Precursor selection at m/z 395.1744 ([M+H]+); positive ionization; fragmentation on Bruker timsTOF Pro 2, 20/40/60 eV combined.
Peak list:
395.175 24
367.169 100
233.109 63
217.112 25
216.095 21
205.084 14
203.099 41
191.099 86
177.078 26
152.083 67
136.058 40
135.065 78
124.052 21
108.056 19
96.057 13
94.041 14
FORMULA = C19H19FN8O
GROUPS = benzene ring, morpholine, pyrazole, aryl fluoride
SMILES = C1COCC(c2c(C)nn(-c3ccccc3F)c2C)N1c1nccn2nnnc12
